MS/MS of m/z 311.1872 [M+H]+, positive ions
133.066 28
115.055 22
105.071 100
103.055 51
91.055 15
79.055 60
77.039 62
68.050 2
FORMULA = C18H22N4O
SMILES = CCc1ccccc1C(=O)NCc1nnc(C2CC2)n1C1CC1
INSTRUMENT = Bruker timsTOF Pro 2
COLLISION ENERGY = 60 eV
CCS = 179.1
